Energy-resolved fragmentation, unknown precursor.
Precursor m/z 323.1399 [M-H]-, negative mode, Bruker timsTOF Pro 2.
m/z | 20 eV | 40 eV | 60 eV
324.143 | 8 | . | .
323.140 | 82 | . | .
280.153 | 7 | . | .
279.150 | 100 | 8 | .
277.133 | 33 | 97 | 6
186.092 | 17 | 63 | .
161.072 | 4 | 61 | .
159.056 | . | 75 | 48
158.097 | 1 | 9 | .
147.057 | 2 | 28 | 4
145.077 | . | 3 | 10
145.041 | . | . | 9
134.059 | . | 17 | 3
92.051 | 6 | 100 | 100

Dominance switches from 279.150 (C18H19N2O-) to 92.051 (C6H6N-) across the collision energy range.
Q: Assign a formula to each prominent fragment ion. 279.150 C18H19N2O-; 277.133 C18H17N2O-; 186.092 C12H12NO-; 161.072 C9H9N2O-; 159.056 C9H7N2O-; 147.057 C8H7N2O-; 145.077 C9H9N2-; 134.059 C8H8NO-
Which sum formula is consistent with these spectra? C19H20N2O3
Give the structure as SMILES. Cc1ccc(C(=O)N2CCC(c3ccccc3C(=O)O)CC2)cn1
Compound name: 2-[1-(6-methylpyridine-3-carbonyl)piperidin-4-yl]benzoic acid
